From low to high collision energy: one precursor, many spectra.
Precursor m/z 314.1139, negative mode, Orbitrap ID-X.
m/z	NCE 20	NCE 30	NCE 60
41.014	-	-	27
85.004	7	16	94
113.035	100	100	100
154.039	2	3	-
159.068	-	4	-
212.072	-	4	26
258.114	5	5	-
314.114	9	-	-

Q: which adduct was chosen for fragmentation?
[M-H]-
What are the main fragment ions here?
212.072 C13H10NO2-; 113.035 C4H5N2O2-; 85.004 C2HN2O2-; 41.014 CHN2-
Top-ranked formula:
C16H17N3O4
Name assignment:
ethyl 5-(2,5-dimethylphenyl)-4,6-dioxo-1,3a,4,5,6,6a-hexahydropyrrolo[3,4-c]pyrazole-3-carboxylate
Translate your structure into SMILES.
CCOC(=O)C1=NNC2C(=O)N(c3cc(C)ccc3C)C(=O)C12
